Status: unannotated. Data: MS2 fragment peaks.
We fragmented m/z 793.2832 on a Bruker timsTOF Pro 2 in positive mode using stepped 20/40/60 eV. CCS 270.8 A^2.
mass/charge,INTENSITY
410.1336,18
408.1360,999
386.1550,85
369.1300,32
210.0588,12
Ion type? [2M+Na]+
Formula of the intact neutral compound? C20H23N3O3S
Canonical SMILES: Cc1nc(C2CCCOC2)sc1C(=O)N1Cc2ccccc2CC1C(N)=O
